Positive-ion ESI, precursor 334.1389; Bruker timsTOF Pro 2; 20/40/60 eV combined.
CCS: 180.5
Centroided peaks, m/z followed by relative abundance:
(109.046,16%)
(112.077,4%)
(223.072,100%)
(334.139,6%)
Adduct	[M+H]+
Candidate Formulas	C17H20FN3OS (+1.5 ppm), C15H25FNO2PS (-3.4 ppm), C12H26F2NO3PS (-6.9 ppm), C8H19F3N7O2P (+7.9 ppm), C14H24FN3OS2 (-8.6 ppm); 52 CHNOPSFCl formulas within 10 ppm
Formula	C17H20FN3OS
Fragments	223.072 C11H12FN2S+, 112.077 C6H10NO+, 109.046 C7H6F+
Diagnostic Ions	109.046 = fluorobenzyl
Smiles	Cc1nc(NC(=O)C2CCC(N)C2)sc1Cc1ccccc1F
